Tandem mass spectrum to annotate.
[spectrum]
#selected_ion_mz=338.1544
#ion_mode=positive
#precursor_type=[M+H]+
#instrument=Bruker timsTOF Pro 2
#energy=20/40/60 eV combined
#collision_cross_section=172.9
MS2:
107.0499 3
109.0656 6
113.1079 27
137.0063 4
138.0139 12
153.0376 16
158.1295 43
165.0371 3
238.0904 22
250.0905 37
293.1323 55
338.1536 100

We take [M+H]+, so the intact neutral weighs 338.1544 - 1.0073 = 337.1471 Da.
46 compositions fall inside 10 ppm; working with C16H23N3O3S (+3.3 ppm; RDBE 7).
Fragments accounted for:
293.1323 C15H21N2O2S+, loss of formamide (or NH3 + CO) (CH3NO)
250.0905 C13H16NO2S+, loss of C3H8N2O
238.0904 C12H16NO2S+, loss of C4H8N2O
158.1295 C7H16N3O+, loss of C9H8O2S
113.1079 C6H13N2+, loss of C10H11NO3S
Portions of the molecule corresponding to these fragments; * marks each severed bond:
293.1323 *CN1CCCN(C(=O)CSc2cccc(OC)c2)CC1
158.1295 *N1CCCN(CC(N)=O)CC1
113.1079 *CN1CCCN(*)CC1
Thus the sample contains 2-(4-{2-[(3-methoxyphenyl)sulfanyl]acetyl}-1,4-diazepan-1-yl)acetamide (C16H23N3O3S), drawn as COc1cccc(SCC(=O)N2CCCN(CC(N)=O)CC2)c1.
